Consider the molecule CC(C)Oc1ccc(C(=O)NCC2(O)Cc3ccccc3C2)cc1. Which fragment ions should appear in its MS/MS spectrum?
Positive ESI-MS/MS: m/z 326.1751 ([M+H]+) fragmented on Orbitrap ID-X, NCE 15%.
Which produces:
mz,intensity
121.0286,3
129.0698,37
146.0963,4
163.0753,100
192.1018,5
308.1646,39
326.1740,19
